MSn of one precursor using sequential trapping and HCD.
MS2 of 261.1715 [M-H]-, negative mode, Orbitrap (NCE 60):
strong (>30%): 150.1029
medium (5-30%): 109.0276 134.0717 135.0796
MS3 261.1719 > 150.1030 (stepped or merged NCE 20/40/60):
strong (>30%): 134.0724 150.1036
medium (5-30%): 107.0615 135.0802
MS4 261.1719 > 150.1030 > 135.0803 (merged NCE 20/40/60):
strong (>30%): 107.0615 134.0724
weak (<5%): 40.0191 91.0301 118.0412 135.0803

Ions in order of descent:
C14H21N4O- -(C6H9NO)-> C8H12N3- -(CH3)-> C7H9N3-
Which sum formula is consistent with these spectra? C14H22N4O
Please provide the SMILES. n1cc(NC(=O)NC2CC(C)C2)cnc1C(C)(C)C
